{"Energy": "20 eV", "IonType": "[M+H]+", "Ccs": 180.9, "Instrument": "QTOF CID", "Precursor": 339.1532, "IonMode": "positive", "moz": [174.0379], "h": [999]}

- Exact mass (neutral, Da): 338.1453
- Write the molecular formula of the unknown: C20H22N2OS
- Any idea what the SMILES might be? Cc1ccccc1CC(CO)NCc1cnc(-c2ccccc2)s1
